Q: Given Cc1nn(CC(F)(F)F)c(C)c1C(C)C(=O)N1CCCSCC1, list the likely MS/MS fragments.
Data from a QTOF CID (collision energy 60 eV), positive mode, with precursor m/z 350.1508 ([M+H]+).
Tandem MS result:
80.050	6 <C5H6N+>
81.057	5 <C5H7N+>
82.065	4 <C5H8N+>
94.066	5
96.082	9 <C6H10N+>
104.032	4
121.077	9
122.085	15
124.038	19
130.047	8
135.093	28
150.053	42
164.069	5
165.083	12 <C9H10FN2+>
185.089	14 <C9H11F2N2+>
205.096	100 <C9H12F3N2+>
CCS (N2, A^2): 176.8
